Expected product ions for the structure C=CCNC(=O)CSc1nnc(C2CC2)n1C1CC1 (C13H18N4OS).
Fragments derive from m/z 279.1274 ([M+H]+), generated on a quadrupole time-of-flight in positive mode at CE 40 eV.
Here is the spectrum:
95.0608 100
113.0173 15
123.0555 59
154.0436 29 C6H8N3S+
160.0872 17
166.0446 23 C7H8N3S+
194.0761 59 C9H12N3S+
222.0703 100 C10H12N3OS+
